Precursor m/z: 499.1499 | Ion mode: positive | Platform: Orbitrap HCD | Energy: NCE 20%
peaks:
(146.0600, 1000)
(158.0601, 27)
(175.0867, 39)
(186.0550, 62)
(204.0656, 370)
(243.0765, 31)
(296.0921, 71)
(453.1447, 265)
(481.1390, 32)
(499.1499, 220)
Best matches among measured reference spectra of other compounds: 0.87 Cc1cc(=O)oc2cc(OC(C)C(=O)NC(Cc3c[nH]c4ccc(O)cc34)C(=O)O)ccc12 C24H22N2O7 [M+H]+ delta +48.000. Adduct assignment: [M+H]+. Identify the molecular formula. C28H22N2O7. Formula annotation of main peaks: 481.1390 C28H21N2O6+, 453.1447 C27H21N2O5+, 296.0921 C17H14NO4+, 243.0765 C13H11N2O3+, 204.0656 C11H10NO3+, 186.0550 C11H8NO2+, 175.0867 C10H11N2O+, 146.0600 C9H8NO+. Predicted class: Neoflavonoids / Neoflavones. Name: EiM07-29406. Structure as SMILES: O=C(COc1ccc2c(-c3ccccc3)cc(=O)oc2c1)NC(Cc1c[nH]c2ccc(O)cc12)C(=O)O.
